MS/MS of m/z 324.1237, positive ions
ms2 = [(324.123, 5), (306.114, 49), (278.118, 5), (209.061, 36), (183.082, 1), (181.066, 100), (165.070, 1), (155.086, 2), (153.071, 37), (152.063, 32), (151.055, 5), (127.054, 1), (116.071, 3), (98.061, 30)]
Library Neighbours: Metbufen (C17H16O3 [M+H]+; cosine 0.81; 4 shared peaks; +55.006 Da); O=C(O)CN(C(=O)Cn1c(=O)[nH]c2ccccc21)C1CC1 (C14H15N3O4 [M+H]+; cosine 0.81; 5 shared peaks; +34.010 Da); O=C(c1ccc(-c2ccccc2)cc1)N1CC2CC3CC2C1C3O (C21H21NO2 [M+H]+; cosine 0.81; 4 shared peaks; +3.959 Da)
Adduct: [M+H]+
Formula: C19H17NO4
Fragments: 306.114 C19H16NO3+; 278.118 C18H16NO2+; 209.061 C14H9O2+; 181.066 C13H9O+; 153.071 C12H9+; 152.063 C12H8+; 151.055 C12H7+; 98.061 C5H8NO+
Smiles: O=C(Cc1cc2c(ccc3ccccc32)o1)NC1CC(C(=O)O)C1
Instrument: Bruker timsTOF Pro 2
Collision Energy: 20/40/60 eV combined
Ccs: 174.2
